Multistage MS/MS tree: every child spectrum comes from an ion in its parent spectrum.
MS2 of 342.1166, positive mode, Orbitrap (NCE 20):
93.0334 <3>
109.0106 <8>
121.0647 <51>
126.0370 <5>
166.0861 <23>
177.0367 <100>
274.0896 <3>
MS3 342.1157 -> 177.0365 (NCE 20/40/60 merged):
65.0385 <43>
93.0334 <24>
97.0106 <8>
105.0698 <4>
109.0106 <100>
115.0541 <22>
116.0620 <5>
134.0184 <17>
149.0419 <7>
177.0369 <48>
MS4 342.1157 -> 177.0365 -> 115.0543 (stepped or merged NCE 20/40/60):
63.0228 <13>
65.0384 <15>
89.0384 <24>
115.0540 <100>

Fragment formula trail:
C19H20NO3S+ -(C9H11NO2)-> C10H9OS+ -(CH2OS)-> C9H7+
adduct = [M+H]+
formula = C19H19NO3S
smiles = CC(Oc1ccccc1)C(=O)NCC(c1ccsc1)c1ccco1
